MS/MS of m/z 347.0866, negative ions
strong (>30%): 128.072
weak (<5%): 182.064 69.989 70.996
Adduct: [M-H]-
Neutral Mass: 348.0944
Formula: C17H17FN2O3S
Smiles: O=C(O)C1CCN(C(=O)Cc2csc(-c3ccc(F)cc3)n2)CC1
Name: 1-{2-[2-(4-fluorophenyl)-1,3-thiazol-4-yl]acetyl}piperidine-4-carboxylic acid
Instrument: Bruker timsTOF Pro 2
Collision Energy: 60 eV
Ccs: 189.8
